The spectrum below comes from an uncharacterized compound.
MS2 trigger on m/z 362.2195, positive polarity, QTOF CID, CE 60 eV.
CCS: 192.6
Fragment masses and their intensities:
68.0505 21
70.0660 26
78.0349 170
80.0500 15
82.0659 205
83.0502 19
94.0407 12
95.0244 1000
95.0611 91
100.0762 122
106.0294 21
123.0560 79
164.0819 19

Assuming [M+H]+, subtracting the adduct gives 362.2195 - 1.0073 = 361.2122 Da for the neutral.
Elemental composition C18H27N5O3 (+2.3 ppm, RDBE 8), picked from 25 formulas within 10 ppm.
Major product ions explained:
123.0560 C6H7N2O+, loss of C12H21N3O2
100.0762 C5H10NO+, loss of C13H18N4O2
95.0611 C5H7N2+, loss of C13H21N3O3
95.0244 C4H3N2O+, loss of C14H25N3O2
82.0659 C5H8N+, loss of C13H20N4O3
78.0349 C5H4N+, loss of C13H24N4O3
Fragmentation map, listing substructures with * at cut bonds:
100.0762 *NC1(*)CCOCC1
Confirmed: CC(C)c1noc(C2(NC(=O)c3ccnn3CC(C)C)CCOCC2)n1 (C18H27N5O3).
